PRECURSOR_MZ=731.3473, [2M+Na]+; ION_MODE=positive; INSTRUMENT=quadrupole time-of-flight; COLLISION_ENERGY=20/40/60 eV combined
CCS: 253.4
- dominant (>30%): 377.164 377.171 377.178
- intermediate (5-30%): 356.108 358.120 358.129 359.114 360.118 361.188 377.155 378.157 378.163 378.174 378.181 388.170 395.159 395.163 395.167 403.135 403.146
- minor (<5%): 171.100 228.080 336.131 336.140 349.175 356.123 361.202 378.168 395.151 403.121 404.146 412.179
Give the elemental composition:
C18H22N6O2
Which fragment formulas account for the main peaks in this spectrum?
349.175 C17H22N6NaO+
Tentative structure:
CCCc1nc(-c2noc(C3CCc4nnn(C5CCC5)c4C3)n2)co1
